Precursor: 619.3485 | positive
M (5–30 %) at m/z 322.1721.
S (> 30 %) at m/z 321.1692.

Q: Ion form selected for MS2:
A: [2M+Na]+
Q: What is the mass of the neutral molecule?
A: 298.1794
Q: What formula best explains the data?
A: C17H22N4O
Q: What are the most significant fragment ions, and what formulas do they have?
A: 321.1692 C17H22N4NaO+
Q: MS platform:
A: Bruker timsTOF Pro 2
Q: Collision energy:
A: stepped 20/40/60 eV
Q: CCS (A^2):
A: 272.1
